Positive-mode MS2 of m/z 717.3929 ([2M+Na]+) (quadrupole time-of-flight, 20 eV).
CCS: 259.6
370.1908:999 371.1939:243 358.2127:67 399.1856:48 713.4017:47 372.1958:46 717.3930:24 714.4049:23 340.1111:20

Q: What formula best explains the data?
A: C19H26FN3O2
